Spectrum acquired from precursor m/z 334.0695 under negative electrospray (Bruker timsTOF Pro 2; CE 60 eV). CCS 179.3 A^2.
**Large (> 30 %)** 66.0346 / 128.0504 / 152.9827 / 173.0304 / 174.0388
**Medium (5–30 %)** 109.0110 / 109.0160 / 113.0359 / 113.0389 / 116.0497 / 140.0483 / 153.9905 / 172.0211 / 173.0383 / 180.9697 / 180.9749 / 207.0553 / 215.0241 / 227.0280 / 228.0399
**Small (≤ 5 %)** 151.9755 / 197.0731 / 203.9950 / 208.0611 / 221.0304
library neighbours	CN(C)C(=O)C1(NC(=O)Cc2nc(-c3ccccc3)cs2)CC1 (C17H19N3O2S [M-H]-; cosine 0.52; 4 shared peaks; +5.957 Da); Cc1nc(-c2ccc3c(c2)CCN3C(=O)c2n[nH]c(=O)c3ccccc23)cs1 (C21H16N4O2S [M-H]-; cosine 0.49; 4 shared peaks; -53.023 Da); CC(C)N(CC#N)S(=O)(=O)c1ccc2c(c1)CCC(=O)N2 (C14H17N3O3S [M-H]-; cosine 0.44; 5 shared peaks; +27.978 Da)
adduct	[M-H]-
formula	C15H17N3O2S2
precursor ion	C15H16N3O2S2-
fragments	228.0399 C9H12N2OS2-, 227.0280 C12H7N2OS-, 174.0388 C10H8NS-, 173.0304 C10H7NS-, 153.9905 C7H6S2-, 152.9827 C7H5S2-, 113.0359 C4H5N2O2-, 66.0346 C4H4N-
smiles	CNC(=O)CNC(=O)c1c(-n2cccc2)sc2c1CCSC2
name	N-methyl-2-{[2-(1H-pyrrol-1-yl)-4H,5H,7H-thieno[2,3-c]thiopyran-3-yl]formamido}acetamide
